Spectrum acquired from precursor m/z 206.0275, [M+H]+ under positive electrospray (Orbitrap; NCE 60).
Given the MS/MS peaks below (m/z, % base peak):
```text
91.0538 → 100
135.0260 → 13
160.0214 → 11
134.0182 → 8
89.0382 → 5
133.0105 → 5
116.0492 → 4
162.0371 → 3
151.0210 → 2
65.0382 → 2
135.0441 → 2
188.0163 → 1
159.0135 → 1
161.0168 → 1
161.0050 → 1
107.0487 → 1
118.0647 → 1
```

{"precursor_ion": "C10H8NO2S+", "fragments": "160.0214 C9H6NS+; 89.0382 C7H5+", "neutral_losses": "CH2O2 (formic acid (or H2O + CO)) to 160.0214", "formula": "C10H7NO2S", "rdbe": "8", "smiles": "O=C(O)c1cccc(-c2cscn2)c1", "name": "3-(1,3-thiazol-4-yl)benzoic acid"}
